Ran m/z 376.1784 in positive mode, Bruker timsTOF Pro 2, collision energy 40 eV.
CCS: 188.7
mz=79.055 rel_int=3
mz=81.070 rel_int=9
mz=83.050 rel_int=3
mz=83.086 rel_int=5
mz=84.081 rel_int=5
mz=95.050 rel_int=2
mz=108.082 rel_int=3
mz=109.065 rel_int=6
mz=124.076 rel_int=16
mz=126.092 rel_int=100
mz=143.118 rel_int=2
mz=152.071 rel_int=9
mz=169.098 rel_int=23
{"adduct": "[M+H]+", "formula": "C18H22FN5O3", "fragments": "152.071 C8H10NO2+; 126.092 C7H12NO+; 124.076 C7H10NO+; 109.065 C7H9O+; 81.070 C6H9+", "groups": "amide; urea; benzene ring; piperidine; aryl fluoride", "smiles": "n1oc(C(C)NC(=O)N2CCCC(CC(N)=O)C2)nc1-c1cccc(F)c1"}
